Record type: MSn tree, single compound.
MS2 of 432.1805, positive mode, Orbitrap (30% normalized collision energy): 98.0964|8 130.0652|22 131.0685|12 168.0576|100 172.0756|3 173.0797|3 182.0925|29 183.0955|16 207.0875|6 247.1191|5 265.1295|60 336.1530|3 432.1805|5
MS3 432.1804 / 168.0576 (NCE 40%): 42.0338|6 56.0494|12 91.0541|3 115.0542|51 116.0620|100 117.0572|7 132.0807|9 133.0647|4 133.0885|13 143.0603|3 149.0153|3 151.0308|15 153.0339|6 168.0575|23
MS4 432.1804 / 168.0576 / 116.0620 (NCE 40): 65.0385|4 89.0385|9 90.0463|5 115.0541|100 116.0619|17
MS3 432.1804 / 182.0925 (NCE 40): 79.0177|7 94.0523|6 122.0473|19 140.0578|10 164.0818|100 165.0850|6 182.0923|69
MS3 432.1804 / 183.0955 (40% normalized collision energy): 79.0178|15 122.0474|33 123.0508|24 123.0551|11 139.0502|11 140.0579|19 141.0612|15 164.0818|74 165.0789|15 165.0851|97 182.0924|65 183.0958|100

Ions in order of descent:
C21H27ClN5O3+, minus C12H16N4O3 gives C9H11ClN+, minus ClH3N gives C9H8+
C21H27ClN5O3+, minus C13H15ClN2O gives C8H12N3O2+
1. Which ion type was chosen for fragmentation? [M+H-H2O]+
2. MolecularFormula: C21H28ClN5O4
3. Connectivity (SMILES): CC1CN(C(=O)Cn2cc(NC(=O)NCC(C)(O)c3cccc(Cl)c3)cn2)CC(C)O1
